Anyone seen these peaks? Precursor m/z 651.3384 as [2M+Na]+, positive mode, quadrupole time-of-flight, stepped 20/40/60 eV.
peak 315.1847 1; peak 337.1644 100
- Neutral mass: 314.1743
- Candidate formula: C17H22N4O2
